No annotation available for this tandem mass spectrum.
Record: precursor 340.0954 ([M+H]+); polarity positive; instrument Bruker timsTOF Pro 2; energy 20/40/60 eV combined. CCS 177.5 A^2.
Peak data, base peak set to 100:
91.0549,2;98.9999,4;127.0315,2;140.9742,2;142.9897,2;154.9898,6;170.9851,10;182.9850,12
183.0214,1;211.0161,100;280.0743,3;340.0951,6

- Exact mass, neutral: 339.0874
- Assign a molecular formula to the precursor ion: C16H19ClNO5+
- What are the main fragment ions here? 211.0161 C10H8ClO3+; 182.9850 C8H4ClO3+; 170.9851 C7H4ClO3+
- Any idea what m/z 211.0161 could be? C10H8ClO3+
- Identify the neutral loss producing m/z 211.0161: C6H11NO2
- Identify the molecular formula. C16H18ClNO5
- RDBE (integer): 8
- Functional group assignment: ester; amide; methoxy; benzene ring; pyrrolidine; aryl chloride
- Give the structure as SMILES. COC(=O)C1CCCN1C(=O)c1cc(Cl)c2c(c1)OCCCO2
- Identified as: methyl 1-(9-chloro-3,4-dihydro-2H-1,5-benzodioxepine-7-carbonyl)pyrrolidine-2-carboxylate
